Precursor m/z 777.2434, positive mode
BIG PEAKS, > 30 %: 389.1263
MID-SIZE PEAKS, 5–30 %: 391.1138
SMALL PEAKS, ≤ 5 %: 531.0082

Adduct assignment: [2M+H]+. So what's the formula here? C16H17ClN8O2. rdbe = 12. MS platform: Bruker timsTOF Pro 2. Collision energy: 20 eV. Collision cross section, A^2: 213.3.
